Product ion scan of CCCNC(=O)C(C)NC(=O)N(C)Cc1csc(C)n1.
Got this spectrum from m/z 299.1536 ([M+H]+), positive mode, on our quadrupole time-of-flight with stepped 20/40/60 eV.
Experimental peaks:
112.022 999 C5H6NS+
143.064 581 C6H11N2S+
212.086 477 C9H14N3OS+
169.044 414 C7H9N2OS+
240.081 173 C10H14N3O2S+
70.996 82
157.098 73 C7H13N2O2+
86.097 22 C5H12N+
